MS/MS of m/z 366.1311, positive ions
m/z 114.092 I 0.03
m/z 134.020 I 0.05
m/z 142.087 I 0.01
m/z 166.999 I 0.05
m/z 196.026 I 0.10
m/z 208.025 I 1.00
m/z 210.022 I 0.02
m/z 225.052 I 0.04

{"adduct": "[M+H]+", "neutral_mass": "365.1232", "formula": "C17H23N3O2S2", "fragments": "225.052 C10H13N2S2+, 208.025 C10H10NS2+, 196.026 C9H10NS2+", "smiles": "Cc1nc(-c2ccc(CCNC(=O)CNC(=O)C(C)(C)C)s2)cs1", "instrument": "Bruker timsTOF Pro 2", "collision_energy": "40 eV", "ccs": "179.0"}
